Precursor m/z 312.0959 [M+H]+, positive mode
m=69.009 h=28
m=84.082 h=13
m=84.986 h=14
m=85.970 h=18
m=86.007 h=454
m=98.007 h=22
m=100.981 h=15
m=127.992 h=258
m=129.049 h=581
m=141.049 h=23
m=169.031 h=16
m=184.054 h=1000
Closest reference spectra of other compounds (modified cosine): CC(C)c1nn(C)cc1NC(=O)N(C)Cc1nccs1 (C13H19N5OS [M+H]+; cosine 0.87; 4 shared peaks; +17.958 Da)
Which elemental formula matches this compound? C12H17N5OS2
Contained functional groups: urea, thiazole
So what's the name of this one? 1-(5-tert-butyl-1,3,4-thiadiazol-2-yl)-3-methyl-3-[(1,3-thiazol-2-yl)methyl]urea
SMILES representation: CN(Cc1nccs1)C(=O)Nc1nnc(C(C)(C)C)s1
Instrument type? Bruker timsTOF Pro 2
Which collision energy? 20/40/60 eV combined
